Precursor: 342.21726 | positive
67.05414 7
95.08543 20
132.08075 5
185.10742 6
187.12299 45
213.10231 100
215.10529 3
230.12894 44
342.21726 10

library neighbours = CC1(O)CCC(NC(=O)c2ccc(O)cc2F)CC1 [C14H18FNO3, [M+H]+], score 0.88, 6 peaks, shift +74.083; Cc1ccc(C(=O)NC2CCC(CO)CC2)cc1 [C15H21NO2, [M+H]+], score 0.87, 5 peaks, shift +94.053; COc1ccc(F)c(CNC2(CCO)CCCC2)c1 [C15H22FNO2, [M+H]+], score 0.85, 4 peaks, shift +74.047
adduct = [M+H]+
candidate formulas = C17H31ClF3N (+0.8 ppm), C20H27N3O2 (-1.0 ppm), C15H30F3N3S (-3.7 ppm); 14 CHNOPSFCl formulas within 5 ppm
formula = C20H27N3O2
fragments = 230.12894 C13H16N3O+, 213.10231 C13H13N2O+, 187.12299 C12H15N2+, 185.10742 C12H13N2+, 95.08543 C7H11+, 67.05414 C5H7+
smiles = CCc1nc2ccc(C(=O)NC3CCC(CO)CC3)cc2nc1CC
instrument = Orbitrap ID-X
collision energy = NCE 45%
